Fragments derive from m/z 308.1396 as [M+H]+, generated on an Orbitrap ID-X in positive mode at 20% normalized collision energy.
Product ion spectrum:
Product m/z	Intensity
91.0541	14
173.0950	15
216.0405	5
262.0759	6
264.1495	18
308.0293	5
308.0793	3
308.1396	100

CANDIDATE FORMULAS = C18H17N3O2 (+0.8 ppm), C13H20F3N3S (-2.2 ppm), C15H18FN3O3 (-2.9 ppm), C13H18ClN7 (+3.6 ppm); 16 CHNOPSFCl formulas within 5 ppm
FORMULA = C18H17N3O2
FRAGMENTS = 264.1495 C17H18N3+, 91.0541 C7H7+
DIAGNOSTIC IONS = 91.0541 = benzyl/tropylium
SMILES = n12nc(C)cc1-c1ccccc1NC2c1ccc(O)cc1OC
NAME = 3-methoxy-4-(2-methyl-5,6-dihydropyrazolo[1,5-c]quinazolin-5-yl)phenol
